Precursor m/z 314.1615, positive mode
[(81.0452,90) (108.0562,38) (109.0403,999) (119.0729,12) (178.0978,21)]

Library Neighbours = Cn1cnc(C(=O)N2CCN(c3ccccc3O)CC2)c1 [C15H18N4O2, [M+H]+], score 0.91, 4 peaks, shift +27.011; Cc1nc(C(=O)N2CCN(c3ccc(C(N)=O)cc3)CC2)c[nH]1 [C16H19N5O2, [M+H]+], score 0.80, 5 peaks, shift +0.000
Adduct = [M+H]+
Formula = C16H19N5O2
Fragments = 109.0403 C5H5N2O+, 108.0562 C5H6N3+, 81.0452 C4H5N2+
Groups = amide, aniline nitrogen, benzene ring, piperazine, imidazole
Smiles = Cn1cnc(C(=O)N2CCN(c3ccc(C(N)=O)cc3)CC2)c1
Instrument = Bruker timsTOF Pro 2
Collision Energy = 60 eV
Ccs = 164.4
